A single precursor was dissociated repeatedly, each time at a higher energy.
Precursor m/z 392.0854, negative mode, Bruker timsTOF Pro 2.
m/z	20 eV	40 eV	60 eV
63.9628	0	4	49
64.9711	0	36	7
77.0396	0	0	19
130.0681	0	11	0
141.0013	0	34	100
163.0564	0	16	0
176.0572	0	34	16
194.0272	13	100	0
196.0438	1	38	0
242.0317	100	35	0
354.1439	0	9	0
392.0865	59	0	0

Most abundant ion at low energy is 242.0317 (C10H12NO2S2-); at high energy it is 141.0013 (C6H5O2S-).
adduct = [M-H]-
formula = C16H19N5O3S2
smiles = CSCCC(NS(=O)(=O)c1ccccc1)c1nc(-c2ccn(C)n2)no1
